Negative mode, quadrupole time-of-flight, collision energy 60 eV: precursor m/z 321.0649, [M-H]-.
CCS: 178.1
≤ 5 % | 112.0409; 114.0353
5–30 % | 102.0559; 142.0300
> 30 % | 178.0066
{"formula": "C15H15ClN2O4", "smiles": "CCC(NC(=O)COc1ccc(Cl)c2cccnc12)C(=O)O", "name": "2-{2-[(5-chloroquinolin-8-yl)oxy]acetamido}butanoic acid"}
